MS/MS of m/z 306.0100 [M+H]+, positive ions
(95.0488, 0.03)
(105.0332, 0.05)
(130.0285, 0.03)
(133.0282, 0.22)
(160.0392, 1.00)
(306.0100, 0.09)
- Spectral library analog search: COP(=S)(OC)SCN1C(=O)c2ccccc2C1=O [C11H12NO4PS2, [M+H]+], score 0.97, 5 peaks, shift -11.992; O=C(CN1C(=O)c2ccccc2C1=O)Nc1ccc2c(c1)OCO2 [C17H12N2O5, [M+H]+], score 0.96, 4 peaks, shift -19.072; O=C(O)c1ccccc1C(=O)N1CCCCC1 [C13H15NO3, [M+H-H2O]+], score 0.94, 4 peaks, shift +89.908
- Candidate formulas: C13H8ClN3O2S (+0.5 ppm), C10H3N5O7 (-1.7 ppm), C11H10ClFNO4P (+2.4 ppm), C8H11ClF3N3S2 (-2.6 ppm), C11H13ClNO3PS (-4.9 ppm); 35 CHNOPSFCl formulas within 5 ppm
- what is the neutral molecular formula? C13H8ClN3O2S
- Main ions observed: 160.0392 C9H6NO2+, 133.0282 C8H5O2+, 130.0285 C8H4NO+, 105.0332 C7H5O+
- Which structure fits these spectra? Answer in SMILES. C1(=O)c2ccccc2C(=O)N1CSc1ccc(Cl)nn1
- Molecule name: 2-{[(6-chloro-3-pyridazinyl)sulfanyl]methyl}-1H-isoindole-1,3(2H)-dione
- Which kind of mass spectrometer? Orbitrap ID-X
- CE: merged NCE 15/20/60
